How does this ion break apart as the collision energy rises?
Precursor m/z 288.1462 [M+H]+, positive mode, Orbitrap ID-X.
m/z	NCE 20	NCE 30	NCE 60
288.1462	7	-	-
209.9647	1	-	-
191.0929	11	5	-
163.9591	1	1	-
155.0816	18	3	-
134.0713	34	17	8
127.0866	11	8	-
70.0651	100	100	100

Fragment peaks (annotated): 191.0929 C9H11N4O+; 155.0816 C7H11N2O2+; 134.0713 C7H8N3+; 127.0866 C6H11N2O+; 70.0651 C4H8N+. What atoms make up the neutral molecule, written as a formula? C14H17N5O2. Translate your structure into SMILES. O=C(CNC(=O)C1CCCN1)Nc1ccc2cn[nH]c2c1.
